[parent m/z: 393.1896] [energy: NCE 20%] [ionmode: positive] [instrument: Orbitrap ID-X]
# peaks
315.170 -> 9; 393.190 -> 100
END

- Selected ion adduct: [M+Na]+
- What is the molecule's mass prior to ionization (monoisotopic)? 370.2005
- Which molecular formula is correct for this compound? C20H26N4O3
- SMILES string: Cc1c(NC(=O)CNC(=O)C2CCCCC2)c(=O)n(-c2ccccc2)n1C
